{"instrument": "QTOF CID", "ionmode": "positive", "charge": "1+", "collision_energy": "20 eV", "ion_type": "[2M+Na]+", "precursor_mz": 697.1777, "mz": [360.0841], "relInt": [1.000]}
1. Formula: C17H17F2NO2S
2. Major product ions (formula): 360.0841 C17H17F2NNaO2S+
